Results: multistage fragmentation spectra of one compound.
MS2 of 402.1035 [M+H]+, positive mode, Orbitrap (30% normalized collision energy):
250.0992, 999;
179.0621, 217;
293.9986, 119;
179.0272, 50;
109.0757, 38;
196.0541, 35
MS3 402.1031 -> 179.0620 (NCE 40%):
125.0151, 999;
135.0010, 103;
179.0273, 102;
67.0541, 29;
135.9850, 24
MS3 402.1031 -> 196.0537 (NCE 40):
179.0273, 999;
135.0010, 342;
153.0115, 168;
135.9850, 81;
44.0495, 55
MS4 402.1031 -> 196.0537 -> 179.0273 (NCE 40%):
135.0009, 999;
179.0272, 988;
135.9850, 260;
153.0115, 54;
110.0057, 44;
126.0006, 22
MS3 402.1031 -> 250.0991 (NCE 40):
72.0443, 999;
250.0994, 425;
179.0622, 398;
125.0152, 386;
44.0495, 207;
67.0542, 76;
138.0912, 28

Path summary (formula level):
C20H21ClN3O2S+ -(C9H9N3O2S)-> C11H12Cl+
C20H21ClN3O2S+ -(C12H11ClO)-> C8H10N3OS+ -(H3N)-> C8H7N2OS+
C20H21ClN3O2S+ -(C6H4N2OS)-> C14H17ClNO+
{"formula": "C20H20ClN3O2S", "smiles": "O=C(NCCn1cnc2ccsc2c1=O)C1(c2ccc(Cl)cc2)CCCC1"}
